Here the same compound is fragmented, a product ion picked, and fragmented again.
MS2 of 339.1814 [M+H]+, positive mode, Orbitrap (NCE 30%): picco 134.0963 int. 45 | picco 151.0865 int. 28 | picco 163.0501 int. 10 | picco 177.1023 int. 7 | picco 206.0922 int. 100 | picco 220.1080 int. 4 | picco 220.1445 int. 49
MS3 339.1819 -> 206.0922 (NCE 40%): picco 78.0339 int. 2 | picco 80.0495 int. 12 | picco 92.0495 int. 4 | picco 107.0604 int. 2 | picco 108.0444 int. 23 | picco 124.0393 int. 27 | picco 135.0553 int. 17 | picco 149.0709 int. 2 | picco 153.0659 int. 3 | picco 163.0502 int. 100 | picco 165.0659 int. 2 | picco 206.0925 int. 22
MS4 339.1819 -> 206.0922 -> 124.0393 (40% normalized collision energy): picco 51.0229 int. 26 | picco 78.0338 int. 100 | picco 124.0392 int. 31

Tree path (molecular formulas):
C19H23N4O2+ -(C9H11N)-> C10H12N3O2+
{"formula": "C19H22N4O2", "smiles": "CNC(=O)c1ccc(C(=O)N2CCN(C)CC2c2ccccc2)cn1", "name": "N-methyl-5-(4-methyl-2-phenylpiperazine-1-carbonyl)pyridine-2-carboxamide"}
